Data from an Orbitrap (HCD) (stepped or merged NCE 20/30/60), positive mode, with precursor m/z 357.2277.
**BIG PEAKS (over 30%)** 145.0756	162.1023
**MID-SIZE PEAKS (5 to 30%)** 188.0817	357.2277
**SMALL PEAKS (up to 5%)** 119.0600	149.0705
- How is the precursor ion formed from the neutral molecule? [M+H]+
- Candidate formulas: C15H29ClN8 (+0.1 ppm), C19H32O6 (+1.5 ppm), C20H28N4O2 (-2.3 ppm), C15H31F3N4S (-4.9 ppm), C14H34Cl2N6 (-5.0 ppm); 20 CHNOPSFCl formulas within 5 ppm
- Provide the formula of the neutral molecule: C20H28N4O2
- Precursor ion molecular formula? C20H29N4O2+
- Formula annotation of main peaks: 188.0817 C10H10N3O+, 162.1023 C9H12N3+, 145.0756 C9H9N2+, 119.0600 C7H7N2+
- Elucidated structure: c1cc(C)cn2cc(CNC(=O)NC3CCC4(CCOCC4)CC3)nc12
